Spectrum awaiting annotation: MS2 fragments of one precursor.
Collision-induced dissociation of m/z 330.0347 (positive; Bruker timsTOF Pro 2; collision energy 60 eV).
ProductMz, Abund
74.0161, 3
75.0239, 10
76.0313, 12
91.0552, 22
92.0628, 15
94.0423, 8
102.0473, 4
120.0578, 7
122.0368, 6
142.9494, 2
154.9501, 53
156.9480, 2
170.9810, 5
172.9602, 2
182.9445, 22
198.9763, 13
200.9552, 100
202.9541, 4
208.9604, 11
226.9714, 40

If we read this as [M+H]+, the neutral should be 330.0347 - 1.0073 = 329.0274 Da.
Allowing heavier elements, C13H16BrNO4 fits at +3.5 ppm (RDBE 6).
Major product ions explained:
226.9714 C9H8BrO2+, loss of C4H9NO2
200.9552 C7H6BrO2+, loss of C6H11NO2
182.9445 C7H4BrO+, loss of C6H13NO3
154.9501 C6H4Br+, loss of C7H13NO4
91.0552 C7H7+, loss of C6H10BrNO4; benzyl/tropylium
Bond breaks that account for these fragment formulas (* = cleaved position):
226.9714 *Cc1cc2c(cc1Br)OCCO2
The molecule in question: 3-{[(7-bromo-2,3-dihydro-1,4-benzodioxin-6-yl)methyl](methyl)amino}propanoic acid (C13H16BrNO4), SMILES CN(CCC(=O)O)Cc1cc2c(cc1Br)OCCO2.
